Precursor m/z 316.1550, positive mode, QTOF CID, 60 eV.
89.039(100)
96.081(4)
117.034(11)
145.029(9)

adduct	[M+H]+
formula	C18H21NO4
fragments	145.029 C9H5O2+, 117.034 C8H5O+, 96.081 C6H10N+
smiles	COC1CCN(C(=O)c2cc3ccccc3c(=O)o2)CC1(C)C
